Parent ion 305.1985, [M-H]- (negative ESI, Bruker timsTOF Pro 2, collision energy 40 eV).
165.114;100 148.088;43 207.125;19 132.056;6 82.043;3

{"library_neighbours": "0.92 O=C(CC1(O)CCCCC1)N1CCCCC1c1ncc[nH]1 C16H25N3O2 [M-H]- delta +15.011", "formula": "C16H26N4O2", "fragments": "207.125 C10H15N4O-; 165.114 C8H13N4-; 148.088 C8H10N3-; 132.056 C7H6N3-", "smiles": "Cc1nc(C2CCCCN2C(=O)CC2(O)CCCCC2)n[nH]1"}
